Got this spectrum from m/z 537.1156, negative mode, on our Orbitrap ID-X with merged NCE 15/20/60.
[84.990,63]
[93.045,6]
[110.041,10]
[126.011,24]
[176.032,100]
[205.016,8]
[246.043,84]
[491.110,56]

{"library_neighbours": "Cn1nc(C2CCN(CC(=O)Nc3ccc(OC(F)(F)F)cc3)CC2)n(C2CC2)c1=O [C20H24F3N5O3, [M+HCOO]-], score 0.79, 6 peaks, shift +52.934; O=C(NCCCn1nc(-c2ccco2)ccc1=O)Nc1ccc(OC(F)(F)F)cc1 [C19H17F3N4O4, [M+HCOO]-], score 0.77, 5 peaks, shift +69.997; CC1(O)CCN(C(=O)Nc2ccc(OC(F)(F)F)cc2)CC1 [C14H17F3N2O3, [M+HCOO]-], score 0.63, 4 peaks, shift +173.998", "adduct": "[M+HCOO]-", "formula": "C23H20ClF3N4O3", "precursor_ion": "C24H21ClF3N4O5-", "fragments": "491.110 C23H19ClF3N4O3-; 246.043 C12H9ClN3O-; 84.990 CF3O-", "smiles": "N(C(=O)C1CCCN(c2ccc(=O)n(-c3cccc(Cl)c3)n2)C1)c1ccc(OC(F)(F)F)cc1"}
